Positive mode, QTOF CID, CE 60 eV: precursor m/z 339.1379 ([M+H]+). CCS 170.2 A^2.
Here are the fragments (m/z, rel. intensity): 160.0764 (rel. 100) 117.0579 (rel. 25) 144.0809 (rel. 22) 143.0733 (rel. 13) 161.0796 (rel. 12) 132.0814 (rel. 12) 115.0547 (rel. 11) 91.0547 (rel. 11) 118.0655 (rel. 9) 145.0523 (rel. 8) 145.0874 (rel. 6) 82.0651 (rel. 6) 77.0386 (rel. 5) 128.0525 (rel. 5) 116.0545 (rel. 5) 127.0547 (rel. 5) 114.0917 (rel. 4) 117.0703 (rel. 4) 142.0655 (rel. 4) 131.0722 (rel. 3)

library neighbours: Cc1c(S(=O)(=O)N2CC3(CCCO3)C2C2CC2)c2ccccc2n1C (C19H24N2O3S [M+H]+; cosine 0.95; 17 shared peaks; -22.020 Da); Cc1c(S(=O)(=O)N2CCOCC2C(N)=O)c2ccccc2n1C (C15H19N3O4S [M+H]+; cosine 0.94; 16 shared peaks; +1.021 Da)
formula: C16H22N2O4S
rdbe: 7
groups: alcohol, methoxy, sulfonamide, benzene ring, indole, pyrrolidine
name: [(2S,4R)-1-[(1,2-dimethyl-1H-indol-3-yl)sulfonyl]-4-methoxypyrrolidin-2-yl]methanol
smiles: COC1CC(CO)N(S(=O)(=O)c2c(C)n(C)c3ccccc23)C1
